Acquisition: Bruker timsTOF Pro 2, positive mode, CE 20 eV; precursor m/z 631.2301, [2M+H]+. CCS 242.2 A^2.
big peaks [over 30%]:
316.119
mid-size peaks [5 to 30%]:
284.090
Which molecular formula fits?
C17H17NO5
Identify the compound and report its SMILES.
COC(=O)c1cccc(C(=O)N2CCOC(c3ccco3)C2)c1
